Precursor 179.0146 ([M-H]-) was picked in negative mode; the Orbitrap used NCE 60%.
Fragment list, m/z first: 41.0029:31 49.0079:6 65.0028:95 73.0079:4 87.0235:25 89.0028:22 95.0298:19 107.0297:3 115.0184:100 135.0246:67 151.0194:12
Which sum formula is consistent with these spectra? C9H5FO3
Structure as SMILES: O=C(O)c1coc2ccc(F)cc12
